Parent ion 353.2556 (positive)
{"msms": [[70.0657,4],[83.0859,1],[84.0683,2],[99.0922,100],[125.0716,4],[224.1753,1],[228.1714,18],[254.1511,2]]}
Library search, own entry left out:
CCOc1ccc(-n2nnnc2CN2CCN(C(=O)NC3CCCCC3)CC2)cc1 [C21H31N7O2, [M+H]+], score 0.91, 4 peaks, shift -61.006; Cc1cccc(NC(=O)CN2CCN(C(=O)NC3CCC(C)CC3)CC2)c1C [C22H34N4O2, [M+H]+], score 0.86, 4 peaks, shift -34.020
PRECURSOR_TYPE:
[M+H]+
Molecular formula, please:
C18H32N4O3
Can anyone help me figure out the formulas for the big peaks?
228.1714 C11H22N3O2+, 125.0716 C6H9N2O+, 99.0922 C5H11N2+, 70.0657 C4H8N+
Structural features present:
amide; tertiary amine; urea; piperazine; morpholine
Molecular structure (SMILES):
CC1CN(C(=O)CN2CCN(C(=O)NC3CCCCC3)CC2)CCO1
MS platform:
Bruker timsTOF Pro 2
Collision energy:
40 eV
CCS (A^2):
199.9
